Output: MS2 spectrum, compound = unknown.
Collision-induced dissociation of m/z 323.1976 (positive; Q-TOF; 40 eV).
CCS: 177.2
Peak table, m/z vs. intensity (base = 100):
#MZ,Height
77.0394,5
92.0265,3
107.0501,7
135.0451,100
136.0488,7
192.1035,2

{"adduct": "[M+H]+", "formula": "C17H26N2O4", "smiles": "COCC(O)CN1CCCN(C(=O)c2ccc(OC)cc2)CC1"}
